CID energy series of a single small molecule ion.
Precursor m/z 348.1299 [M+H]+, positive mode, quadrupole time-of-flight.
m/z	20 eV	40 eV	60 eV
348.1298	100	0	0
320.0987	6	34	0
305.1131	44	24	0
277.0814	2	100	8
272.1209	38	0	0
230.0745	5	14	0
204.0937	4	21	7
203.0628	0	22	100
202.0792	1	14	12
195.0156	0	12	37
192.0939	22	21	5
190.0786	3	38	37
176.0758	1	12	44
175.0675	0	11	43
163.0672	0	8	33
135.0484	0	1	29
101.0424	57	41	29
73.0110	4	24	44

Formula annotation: C16H18FN5OS
Translate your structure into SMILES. c1(F)ccc(-n2nnnc2C2CC2)cc1NC(=O)C1(SC)CCC1
